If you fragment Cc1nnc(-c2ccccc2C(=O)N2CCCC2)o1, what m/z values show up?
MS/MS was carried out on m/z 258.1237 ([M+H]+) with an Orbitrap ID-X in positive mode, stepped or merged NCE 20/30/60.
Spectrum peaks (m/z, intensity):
mz,intensity,formula
43.018,2,
81.033,3,C5H5O+
90.034,29,C6H4N+
105.033,25,C7H5O+
130.029,18,C8H4NO+
146.024,6,
160.039,4,
187.050,100,C10H7N2O2+
258.124,9,C14H16N3O2+
